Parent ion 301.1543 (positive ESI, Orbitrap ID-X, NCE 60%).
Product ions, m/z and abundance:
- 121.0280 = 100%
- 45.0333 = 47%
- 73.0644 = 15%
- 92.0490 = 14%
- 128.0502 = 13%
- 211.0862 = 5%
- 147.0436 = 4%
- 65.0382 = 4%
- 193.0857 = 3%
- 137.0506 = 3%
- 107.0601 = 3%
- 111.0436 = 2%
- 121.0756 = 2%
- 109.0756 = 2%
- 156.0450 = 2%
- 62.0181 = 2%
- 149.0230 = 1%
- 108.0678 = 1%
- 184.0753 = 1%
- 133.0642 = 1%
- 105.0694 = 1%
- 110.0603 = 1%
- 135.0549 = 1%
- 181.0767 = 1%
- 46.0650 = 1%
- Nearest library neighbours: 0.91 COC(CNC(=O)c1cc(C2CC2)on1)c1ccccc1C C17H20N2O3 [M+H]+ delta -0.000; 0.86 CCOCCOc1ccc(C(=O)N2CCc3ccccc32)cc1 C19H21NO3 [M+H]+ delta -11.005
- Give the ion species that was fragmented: [M+H]+
- Top-ranked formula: C17H20N2O3
- Anyone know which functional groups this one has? amide, benzene ring, pyridine
- Putative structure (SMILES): CCOCCOc1ccc(C(=O)NCc2cccnc2)cc1
